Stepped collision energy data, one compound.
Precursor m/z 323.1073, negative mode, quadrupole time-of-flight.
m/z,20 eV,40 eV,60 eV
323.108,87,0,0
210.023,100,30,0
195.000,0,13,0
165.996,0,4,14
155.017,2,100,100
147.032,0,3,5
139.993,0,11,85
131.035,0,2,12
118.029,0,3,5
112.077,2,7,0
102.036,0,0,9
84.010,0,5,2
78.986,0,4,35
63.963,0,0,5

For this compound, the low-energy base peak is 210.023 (C9H8NO3S-) and the high-energy base peak is 155.017 (C7H7O2S-).
ADDUCT	[M-H]-
FORMULA	C15H20N2O4S
SMILES	CS(=O)(=O)c1ccc(CNC(=O)N2CC3CCC(C2)O3)cc1
